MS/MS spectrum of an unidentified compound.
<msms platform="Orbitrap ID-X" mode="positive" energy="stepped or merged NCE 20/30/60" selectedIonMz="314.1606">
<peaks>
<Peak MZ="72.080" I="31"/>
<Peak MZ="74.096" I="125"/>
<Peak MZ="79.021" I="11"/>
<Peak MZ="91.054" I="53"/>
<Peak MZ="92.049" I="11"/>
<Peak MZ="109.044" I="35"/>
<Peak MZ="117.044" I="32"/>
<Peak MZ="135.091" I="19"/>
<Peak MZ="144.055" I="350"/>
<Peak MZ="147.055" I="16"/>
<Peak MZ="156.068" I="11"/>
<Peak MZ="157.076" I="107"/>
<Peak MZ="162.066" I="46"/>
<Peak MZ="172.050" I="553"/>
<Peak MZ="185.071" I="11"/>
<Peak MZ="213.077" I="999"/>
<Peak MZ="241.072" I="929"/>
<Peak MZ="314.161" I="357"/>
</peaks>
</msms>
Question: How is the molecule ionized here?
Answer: [M+H]+
Question: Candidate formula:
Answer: C16H19N5O2
Question: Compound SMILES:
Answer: CCN(CC)C(=O)Cn1c(=O)c2nnc(C)n2c2ccccc21
